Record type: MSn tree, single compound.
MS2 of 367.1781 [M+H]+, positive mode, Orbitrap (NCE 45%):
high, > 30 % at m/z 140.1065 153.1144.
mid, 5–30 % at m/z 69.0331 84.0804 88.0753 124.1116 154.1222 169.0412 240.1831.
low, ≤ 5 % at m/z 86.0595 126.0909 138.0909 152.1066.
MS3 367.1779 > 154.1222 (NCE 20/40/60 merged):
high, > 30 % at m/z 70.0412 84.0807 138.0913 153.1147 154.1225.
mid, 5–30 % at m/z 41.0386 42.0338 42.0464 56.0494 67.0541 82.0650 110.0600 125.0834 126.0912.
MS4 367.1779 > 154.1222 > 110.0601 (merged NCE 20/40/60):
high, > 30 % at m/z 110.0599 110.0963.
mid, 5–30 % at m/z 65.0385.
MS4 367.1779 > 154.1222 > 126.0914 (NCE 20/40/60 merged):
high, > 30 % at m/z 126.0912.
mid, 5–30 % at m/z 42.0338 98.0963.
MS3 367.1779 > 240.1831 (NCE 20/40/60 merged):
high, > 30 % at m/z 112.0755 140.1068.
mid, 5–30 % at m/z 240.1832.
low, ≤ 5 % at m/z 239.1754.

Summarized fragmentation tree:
C19H28ClN2O3+ -(C10H12ClNO2)-> C9H16NO+ -(C3H8)-> C6H8NO+
C19H28ClN2O3+ -(C10H12ClNO2)-> C9H16NO+ -(C2H4)-> C7H12NO+
C19H28ClN2O3+ -(C6H4ClO)-> C13H24N2O2+
{"formula": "C19H27ClN2O3", "smiles": "CC(C)(Oc1ccc(Cl)cc1)C(=O)NCC1(N2CCOCC2)CCC1"}
